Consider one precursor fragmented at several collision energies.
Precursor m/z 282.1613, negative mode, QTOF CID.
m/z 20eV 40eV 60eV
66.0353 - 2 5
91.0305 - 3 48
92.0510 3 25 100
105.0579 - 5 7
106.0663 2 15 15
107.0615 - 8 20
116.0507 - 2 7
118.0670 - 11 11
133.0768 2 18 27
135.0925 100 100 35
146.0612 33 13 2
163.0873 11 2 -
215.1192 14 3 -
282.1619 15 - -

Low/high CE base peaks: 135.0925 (C8H11N2-) / 92.0510 (C6H6N-).
{"adduct": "[M-H]-", "fragments": "215.1192 C13H15N2O-, 163.0873 C9H11N2O-, 146.0612 C9H8NO-, 135.0925 C8H11N2-, 133.0768 C8H9N2-, 118.0670 C8H8N-, 107.0615 C6H7N2-, 106.0663 C7H8N-", "formula": "C17H21N3O", "smiles": "c1ccccc1NC(=O)CCN1CCCC1c1ccc[nH]1", "name": "N-phenyl-3-[2-(1H-pyrrol-2-yl)pyrrolidin-1-yl]propanamide"}
